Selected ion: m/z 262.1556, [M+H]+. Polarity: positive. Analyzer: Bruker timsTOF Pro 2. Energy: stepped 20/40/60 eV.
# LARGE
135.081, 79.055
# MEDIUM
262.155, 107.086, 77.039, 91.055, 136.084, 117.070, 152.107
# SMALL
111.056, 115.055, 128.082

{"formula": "C14H19N3O2", "groups": "amide", "smiles": "Cc1noc(CCNC(=O)C2C3C4CCC(C4)C23)n1"}
